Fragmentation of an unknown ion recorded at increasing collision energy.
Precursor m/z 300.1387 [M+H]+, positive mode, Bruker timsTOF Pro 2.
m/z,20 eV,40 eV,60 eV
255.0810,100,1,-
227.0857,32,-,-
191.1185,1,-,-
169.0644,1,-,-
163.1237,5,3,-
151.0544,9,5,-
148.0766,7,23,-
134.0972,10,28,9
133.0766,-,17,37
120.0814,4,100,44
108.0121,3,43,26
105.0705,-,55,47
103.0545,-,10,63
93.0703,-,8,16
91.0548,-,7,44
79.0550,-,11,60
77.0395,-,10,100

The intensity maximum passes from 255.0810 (C11H15N2O3S+) at low energy to 77.0395 (C6H5+) at high energy.
fragments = 255.0810 C11H15N2O3S+; 227.0857 C10H15N2O2S+; 148.0766 C9H10NO+; 134.0972 C9H12N+; 133.0766 C8H9N2+; 120.0814 C8H10N+; 108.0121 C2H6NO2S+; 105.0705 C8H9+
formula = C13H21N3O3S
smiles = c1c(CC)cccc1NC(=O)CN(C)S(=O)(=O)N(C)C
name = 2-[(dimethylsulfamoyl)(methyl)amino]-N-(3-ethylphenyl)acetamide
